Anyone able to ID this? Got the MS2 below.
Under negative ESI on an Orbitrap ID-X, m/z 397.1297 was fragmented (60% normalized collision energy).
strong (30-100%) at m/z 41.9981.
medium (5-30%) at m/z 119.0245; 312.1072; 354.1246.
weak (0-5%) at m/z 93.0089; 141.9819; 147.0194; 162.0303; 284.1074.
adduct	[M-H]-
formula	C23H18N4O3
smiles	C(=O)(c1cnc2[nH]c(=O)[nH]c(=O)c2c1)N1Cc2ccccc2C(c2ccccc2)C1
